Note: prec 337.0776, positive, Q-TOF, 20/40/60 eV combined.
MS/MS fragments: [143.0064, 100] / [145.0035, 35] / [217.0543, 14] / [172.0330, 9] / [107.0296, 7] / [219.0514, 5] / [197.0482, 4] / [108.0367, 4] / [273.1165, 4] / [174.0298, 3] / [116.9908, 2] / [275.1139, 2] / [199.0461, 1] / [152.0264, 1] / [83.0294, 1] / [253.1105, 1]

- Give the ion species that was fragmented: [M+H]+
- Formula: C13H18ClFN2O3S
- Which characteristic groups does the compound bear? amide, sulfonamide, benzene ring, aryl fluoride, aryl chloride
- Structural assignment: CC(C)(C)NC(=O)CNS(=O)(=O)Cc1ccc(F)c(Cl)c1
